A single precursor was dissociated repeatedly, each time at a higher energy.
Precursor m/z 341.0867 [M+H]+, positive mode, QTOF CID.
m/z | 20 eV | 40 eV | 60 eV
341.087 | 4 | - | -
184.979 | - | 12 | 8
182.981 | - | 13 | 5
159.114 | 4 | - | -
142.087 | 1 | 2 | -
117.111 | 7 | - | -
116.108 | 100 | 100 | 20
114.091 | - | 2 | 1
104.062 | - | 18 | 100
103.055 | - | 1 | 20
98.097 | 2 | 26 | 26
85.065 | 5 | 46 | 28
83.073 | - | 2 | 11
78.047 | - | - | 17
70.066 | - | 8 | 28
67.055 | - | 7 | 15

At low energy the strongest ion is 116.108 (C6H14NO+), but at high energy 104.062 (C8H8+) outgrows it.
Fragments: 182.981 C8H8Br+; 116.108 C6H14NO+; 104.062 C8H8+; 103.055 C8H7+; 98.097 C6H12N+; 85.065 C5H9O+; 83.073 C5H9N+; 78.047 C6H6+
Formula: C15H21BrN2O2
Smiles: CC(NC(=O)N(C)CC1CCCO1)c1ccc(Br)cc1
Name: 1-[(1R)-1-(4-bromophenyl)ethyl]-3-methyl-3-[(oxolan-2-yl)methyl]urea
